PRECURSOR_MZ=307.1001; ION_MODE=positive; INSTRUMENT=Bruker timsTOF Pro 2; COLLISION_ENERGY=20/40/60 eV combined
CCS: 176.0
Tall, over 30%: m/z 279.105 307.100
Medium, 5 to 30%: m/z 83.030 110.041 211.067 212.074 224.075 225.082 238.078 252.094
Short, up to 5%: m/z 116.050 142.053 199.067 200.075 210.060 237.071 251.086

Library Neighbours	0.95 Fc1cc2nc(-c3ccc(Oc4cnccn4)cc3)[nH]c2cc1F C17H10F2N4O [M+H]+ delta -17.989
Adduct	[M+H]+
Formula	C17H11FN4O
Fragments	279.105 C16H12FN4+, 212.074 C13H9FN2+, 211.067 C13H8FN2+, 210.060 C13H7FN2+, 200.075 C12H9FN2+
Smiles	Fc1ccc2nc(-c3ccc(Oc4cnccn4)cc3)[nH]c2c1
